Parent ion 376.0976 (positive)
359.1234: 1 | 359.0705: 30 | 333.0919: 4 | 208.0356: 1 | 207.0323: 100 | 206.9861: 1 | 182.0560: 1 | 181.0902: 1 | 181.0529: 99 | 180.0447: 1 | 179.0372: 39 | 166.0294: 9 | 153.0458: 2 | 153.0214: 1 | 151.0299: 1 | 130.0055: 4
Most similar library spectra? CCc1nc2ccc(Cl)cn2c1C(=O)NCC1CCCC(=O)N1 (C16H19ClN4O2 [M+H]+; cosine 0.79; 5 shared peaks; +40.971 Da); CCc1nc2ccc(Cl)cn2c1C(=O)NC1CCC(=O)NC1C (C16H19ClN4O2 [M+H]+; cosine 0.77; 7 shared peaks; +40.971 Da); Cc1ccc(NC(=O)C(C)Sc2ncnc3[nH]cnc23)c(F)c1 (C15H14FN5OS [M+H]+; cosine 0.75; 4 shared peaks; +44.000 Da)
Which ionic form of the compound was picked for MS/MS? [M+H]+
MolecularFormula: C17H15ClFN5O2
Annotated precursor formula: C17H16ClFN5O2+
Which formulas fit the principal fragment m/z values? 359.0705 C17H13ClFN4O2+; 333.0919 C16H15ClFN4O+; 207.0323 C10H8ClN2O+; 181.0529 C9H10ClN2+; 179.0372 C9H8ClN2+
Hydrogen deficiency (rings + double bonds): 12
Inferred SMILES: CCc1nc2ccc(Cl)cn2c1C(=O)Nc1ccc(F)c(NC(N)=O)c1
Instrument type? Orbitrap ID-X
Which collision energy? NCE 45
